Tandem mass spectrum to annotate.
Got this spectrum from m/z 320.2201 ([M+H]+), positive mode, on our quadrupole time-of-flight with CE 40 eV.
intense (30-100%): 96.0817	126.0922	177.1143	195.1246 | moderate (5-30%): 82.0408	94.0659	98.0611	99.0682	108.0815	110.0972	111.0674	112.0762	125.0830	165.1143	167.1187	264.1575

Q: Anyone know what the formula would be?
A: C15H25N7O
Q: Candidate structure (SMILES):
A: CC(C)(C)n1ncnc1CN1CCCC(O)(Cn2ccnn2)C1
